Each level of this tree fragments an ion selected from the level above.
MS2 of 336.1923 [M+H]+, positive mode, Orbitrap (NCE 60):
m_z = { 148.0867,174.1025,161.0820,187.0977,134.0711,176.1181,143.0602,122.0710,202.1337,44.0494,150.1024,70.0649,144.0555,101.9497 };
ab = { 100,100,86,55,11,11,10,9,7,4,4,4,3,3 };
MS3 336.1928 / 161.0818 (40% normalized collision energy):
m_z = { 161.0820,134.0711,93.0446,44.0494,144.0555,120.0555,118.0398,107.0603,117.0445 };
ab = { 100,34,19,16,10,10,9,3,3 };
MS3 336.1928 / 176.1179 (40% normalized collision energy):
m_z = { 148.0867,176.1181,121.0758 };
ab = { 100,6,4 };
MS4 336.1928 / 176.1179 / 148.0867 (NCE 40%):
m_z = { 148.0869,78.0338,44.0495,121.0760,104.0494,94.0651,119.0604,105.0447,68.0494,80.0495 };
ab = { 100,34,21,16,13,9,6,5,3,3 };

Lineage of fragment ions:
C18H22N7+, minus C10H13N3 gives C8H9N4+
C18H22N7+, minus C8H8N4 gives C10H14N3+, minus C2H4 gives C8H10N3+
1. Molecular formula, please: C18H21N7
2. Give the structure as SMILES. c1nc(C2CCC2)cc(N2CCN(c3ncnc4cc[nH]c34)CC2)n1
